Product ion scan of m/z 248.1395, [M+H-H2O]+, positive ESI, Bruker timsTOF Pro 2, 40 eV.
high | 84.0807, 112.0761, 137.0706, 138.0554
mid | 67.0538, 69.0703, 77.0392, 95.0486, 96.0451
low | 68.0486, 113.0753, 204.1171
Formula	C13H19N3O3
Smiles	CCc1nc(C(=O)NC2CCC(=O)NC2C)c(C)o1
Name	2-ethyl-5-methyl-N-(2-methyl-6-oxopiperidin-3-yl)-1,3-oxazole-4-carboxamide
